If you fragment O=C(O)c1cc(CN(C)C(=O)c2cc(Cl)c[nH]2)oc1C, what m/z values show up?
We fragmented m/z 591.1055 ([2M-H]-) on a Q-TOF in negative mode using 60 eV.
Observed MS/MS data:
157.0171(100) [C6H6ClN2O-]
124.0766(80) [C7H10NO-]
197.0130(47)
99.9962(47) [C4H3ClN-]
181.0170(40)
251.0591(34) [C12H12ClN2O2-]
209.0494(17) [C10H10ClN2O-]
168.0668(13) [C8H10NO3-]
Ion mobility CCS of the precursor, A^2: 232.0
